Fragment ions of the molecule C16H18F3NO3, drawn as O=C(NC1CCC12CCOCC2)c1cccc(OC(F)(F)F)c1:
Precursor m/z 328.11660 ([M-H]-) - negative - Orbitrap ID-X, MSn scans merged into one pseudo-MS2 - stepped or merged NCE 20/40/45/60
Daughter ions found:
84.99032 ... 100% (CF3O-); 328.11650 ... 79% (C16H17F3NO3-); 144.04533 ... 48% (C9H6NO-); 230.04320 ... 24% (C10H7F3NO2-); 162.05586 ... 7% (C9H8NO2-); 93.03453 ... 7% (C6H5O-); 95.03020 ... 6%; 300.08493 ... 4% (C14H13F3NO3-)
